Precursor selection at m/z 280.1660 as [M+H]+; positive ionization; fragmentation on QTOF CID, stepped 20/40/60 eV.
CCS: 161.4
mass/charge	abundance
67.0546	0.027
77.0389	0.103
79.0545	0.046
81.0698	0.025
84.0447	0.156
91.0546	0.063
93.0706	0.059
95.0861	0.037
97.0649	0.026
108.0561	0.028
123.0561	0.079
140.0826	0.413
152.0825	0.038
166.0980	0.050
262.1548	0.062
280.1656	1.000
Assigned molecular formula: C14H21N3O3. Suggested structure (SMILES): COc1cc(C)nc(NC2CC(O)C23CCOCC3)n1. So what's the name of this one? rac-(1R,3R)-3-[(4-methoxy-6-methylpyrimidin-2-yl)amino]-7-oxaspiro[3.5]nonan-1-ol.
